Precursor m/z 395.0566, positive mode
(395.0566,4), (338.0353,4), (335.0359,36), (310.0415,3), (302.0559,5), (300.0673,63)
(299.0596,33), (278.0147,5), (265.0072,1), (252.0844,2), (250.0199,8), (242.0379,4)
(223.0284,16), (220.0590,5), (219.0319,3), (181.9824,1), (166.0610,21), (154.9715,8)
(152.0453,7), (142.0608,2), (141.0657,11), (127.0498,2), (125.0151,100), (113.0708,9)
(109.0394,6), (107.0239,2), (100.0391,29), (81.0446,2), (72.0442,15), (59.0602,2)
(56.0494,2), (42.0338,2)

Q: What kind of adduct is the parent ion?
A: [M+H]+
Q: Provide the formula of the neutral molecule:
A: C16H15ClN4O4S
Q: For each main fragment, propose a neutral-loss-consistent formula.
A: 335.0359 C14H12ClN4O2S+, 299.0596 C14H11N4O2S+, 223.0284 C8H7N4O2S+, 220.0590 C9H8N4O3+, 125.0151 C7H6Cl+
Q: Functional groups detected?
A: ester, methoxy, benzene ring, imidazole, pyrimidine, aryl chloride
Q: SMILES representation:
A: COC(=O)Cn1c(Sc2cccc(Cl)c2)nc2c(=O)n(C)c(=O)n(C)c21
Q: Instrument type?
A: Orbitrap ID-X
Q: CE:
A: NCE 45%
